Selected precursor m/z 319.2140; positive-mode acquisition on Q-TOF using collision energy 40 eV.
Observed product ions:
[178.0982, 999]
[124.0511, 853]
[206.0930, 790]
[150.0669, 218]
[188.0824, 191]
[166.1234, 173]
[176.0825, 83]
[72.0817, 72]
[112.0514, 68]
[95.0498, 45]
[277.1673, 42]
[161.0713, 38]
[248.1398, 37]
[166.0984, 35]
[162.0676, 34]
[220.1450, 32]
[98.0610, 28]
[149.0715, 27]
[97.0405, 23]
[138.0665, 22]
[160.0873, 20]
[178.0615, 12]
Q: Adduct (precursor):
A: [M+H]+
Q: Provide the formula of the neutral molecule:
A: C17H26N4O2
Q: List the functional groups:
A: amide, aniline nitrogen, piperidine, pyrrolidine
Q: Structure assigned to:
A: 2-(propan-2-yloxy)-3-[4-(pyrrolidine-1-carbonyl)piperidin-1-yl]pyrazine
Q: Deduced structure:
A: CC(C)Oc1nccnc1N1CCC(C(=O)N2CCCC2)CC1
